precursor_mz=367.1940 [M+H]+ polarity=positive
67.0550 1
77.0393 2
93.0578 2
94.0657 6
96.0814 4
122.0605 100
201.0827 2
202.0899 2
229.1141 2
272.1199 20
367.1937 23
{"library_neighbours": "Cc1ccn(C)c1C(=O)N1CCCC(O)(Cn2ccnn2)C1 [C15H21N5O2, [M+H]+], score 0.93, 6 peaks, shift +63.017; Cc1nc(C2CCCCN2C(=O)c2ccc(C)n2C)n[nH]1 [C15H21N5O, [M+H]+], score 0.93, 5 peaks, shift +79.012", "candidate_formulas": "C15H31ClN4O2S (+3.0 ppm), C21H23FN4O (+3.1 ppm), C17H34O4S2 (-8.5 ppm), C17H26N4O5 (-9.8 ppm); 54 CHNOPSFCl formulas within 10 ppm", "formula": "C21H23FN4O", "rdbe": "12", "smiles": "Cc1ccn(C)c1C(=O)N1CCCCC1c1nc(-c2cccc(F)c2)c[nH]1", "name": "1-(1,3-dimethyl-1H-pyrrole-2-carbonyl)-2-[4-(3-fluorophenyl)-1H-imidazol-2-yl]piperidine", "instrument": "Bruker timsTOF Pro 2", "collision_energy": "stepped 20/40/60 eV", "ccs": "189.8"}
